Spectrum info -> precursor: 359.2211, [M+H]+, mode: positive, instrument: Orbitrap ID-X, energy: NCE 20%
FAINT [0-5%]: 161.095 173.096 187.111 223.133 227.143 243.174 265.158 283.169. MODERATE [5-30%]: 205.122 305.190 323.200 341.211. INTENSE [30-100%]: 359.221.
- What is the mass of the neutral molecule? 358.2144
- m/z 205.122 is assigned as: C13H17O2+
- Parent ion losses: H2O (water) to 341.211, H4O2 (two waters) to 323.200
- Determine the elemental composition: C22H30O4
- Sum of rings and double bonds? 8
- SMILES: CC12CCC(=O)C=C1C=CC1C2CCC2(C)C1CCC2(O)CCC(=O)O
- Which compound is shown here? Canrenoic acid
